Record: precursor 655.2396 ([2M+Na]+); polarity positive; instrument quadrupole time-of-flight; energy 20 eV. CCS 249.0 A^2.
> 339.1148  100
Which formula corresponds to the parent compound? C17H20N2O2S. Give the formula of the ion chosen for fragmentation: C34H40N4NaO4S2+.
